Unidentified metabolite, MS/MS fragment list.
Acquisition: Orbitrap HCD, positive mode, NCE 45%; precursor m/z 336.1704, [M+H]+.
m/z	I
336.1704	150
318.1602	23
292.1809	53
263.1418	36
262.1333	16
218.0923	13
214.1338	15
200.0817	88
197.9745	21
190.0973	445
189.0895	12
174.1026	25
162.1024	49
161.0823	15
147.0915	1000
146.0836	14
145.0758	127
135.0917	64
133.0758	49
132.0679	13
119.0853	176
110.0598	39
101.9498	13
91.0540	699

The [M+H]+ assignment implies a neutral mass of 336.1704 - 1.0073 = 335.1631 Da.
With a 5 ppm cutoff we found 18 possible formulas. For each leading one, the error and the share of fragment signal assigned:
C20H21N3O2 -0.8 ppm, 98%
C13H18FN9O +3.8 ppm, 96%
C17H22FN3O3 -4.2 ppm, 97%
Tie-break: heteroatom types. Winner C20H21N3O2 (-0.8 ppm, RDBE 12); runner-up C17H22FN3O3 needs more element kinds.
Formulas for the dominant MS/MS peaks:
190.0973 C10H12N3O+, loss of C10H10O
147.0915 C9H11N2+, loss of C11H11NO2
145.0758 C9H9N2+, loss of C11H13NO2
119.0853 C9H11+, loss of C11H11N3O2
91.0540 C7H7+, loss of C13H15N3O2; benzyl/tropylium
Here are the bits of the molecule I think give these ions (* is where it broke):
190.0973 *Nc1c(C)nc2ccc(C)cn2c1=O
119.0853 *C(CC)c1ccccc1
91.0540 *C(*)c1ccccc1
The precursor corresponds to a C20H21N3O2 species with structure CCC(C(=O)Nc1c(C)nc2ccc(C)cn2c1=O)c1ccccc1.
